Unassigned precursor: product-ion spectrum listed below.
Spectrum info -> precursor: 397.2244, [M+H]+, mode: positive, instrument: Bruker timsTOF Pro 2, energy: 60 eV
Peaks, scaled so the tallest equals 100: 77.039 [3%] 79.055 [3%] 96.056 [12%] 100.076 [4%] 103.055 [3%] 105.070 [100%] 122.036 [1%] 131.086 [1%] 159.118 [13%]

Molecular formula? C22H28N4O3
Record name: 1-(3-methylphenyl)-N-{1-[2-(morpholin-4-yl)-2-oxoethyl]-1H-pyrazol-3-yl}cyclopentane-1-carboxamide
Canonical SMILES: Cc1cccc(C2(C(=O)Nc3ccn(CC(=O)N4CCOCC4)n3)CCCC2)c1
